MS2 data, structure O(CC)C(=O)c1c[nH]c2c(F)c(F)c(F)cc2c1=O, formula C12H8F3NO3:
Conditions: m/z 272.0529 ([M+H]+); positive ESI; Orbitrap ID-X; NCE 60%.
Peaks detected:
mass: 143.010,170.021,182.021,198.016,226.011,244.022
int: 0.08,1.00,0.37,0.61,0.23,0.90
